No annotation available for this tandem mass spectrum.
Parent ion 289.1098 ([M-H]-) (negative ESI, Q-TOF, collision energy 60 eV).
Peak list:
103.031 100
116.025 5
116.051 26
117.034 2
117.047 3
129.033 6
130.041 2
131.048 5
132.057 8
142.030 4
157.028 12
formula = C17H14N4O
smiles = C#Cc1cccc(NC(=O)CN(C)c2ccc(C#N)nc2)c1
